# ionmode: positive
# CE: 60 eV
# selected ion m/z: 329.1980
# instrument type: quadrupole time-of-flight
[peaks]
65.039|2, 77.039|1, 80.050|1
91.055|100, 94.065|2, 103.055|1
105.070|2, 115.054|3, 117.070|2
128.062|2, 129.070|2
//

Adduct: [M+H]+
Formula: C18H24N4O2
Smiles: CC(O)Cc1cn(CC(=O)NC(Cc2ccccc2)C2CC2)nn1
